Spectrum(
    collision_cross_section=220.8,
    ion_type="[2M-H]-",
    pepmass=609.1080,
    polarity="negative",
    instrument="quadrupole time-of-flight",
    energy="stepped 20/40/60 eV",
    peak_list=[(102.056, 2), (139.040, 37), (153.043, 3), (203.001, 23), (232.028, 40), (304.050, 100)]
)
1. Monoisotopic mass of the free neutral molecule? 305.0569
2. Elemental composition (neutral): C11H15NO7S
3. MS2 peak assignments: 304.050 C11H14NO7S-; 232.028 C8H10NO5S-; 139.040 C7H7O3-
4. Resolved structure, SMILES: c1c(S(=O)(=O)N(C)C(C)C(=O)O)oc(C)c1C(=O)OC
